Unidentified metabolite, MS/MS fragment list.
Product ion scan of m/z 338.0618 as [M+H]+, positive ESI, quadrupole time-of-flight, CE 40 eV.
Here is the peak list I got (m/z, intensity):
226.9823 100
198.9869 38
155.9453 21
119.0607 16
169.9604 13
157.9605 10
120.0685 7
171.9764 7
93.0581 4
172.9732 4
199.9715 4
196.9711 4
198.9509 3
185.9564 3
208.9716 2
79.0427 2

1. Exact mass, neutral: 337.0538
2. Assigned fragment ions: 226.9823 C8H8BrN2O+, 198.9869 C7H8BrN2+, 155.9453 C5H3BrN+
3. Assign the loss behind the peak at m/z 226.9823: C5H9N3
4. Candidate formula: C13H16BrN5O
5. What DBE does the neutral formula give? 8
6. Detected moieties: amide, pyridine, pyrazole, aryl bromide
7. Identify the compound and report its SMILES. CN(C)c1ncc(Br)cc1C(=O)N(C)c1cnn(C)c1
8. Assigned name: 5-bromo-2-(dimethylamino)-N-methyl-N-(1-methyl-1H-pyrazol-4-yl)pyridine-3-carboxamide
